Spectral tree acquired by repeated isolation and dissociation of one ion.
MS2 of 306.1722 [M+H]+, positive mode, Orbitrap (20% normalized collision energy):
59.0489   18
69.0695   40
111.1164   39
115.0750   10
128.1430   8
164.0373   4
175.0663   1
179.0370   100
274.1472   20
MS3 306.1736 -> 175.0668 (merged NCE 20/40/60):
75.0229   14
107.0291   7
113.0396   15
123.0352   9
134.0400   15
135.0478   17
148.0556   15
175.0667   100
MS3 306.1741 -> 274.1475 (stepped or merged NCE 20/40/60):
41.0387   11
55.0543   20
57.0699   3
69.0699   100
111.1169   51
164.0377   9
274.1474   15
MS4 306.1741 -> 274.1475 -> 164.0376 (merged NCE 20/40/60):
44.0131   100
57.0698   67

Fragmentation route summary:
C14H28NO4S+ -(C7H15O2)-> C7H13NO2S+
C14H28NO4S+ -(CH4O)-> C13H24NO3S+ -(C8H14)-> C5H10NO3S+
- Which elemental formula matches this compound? C14H27NO4S
- Propose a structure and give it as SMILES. COC(=O)C(C)(C)CS(=O)(=O)N1CC(C)CCCC1C
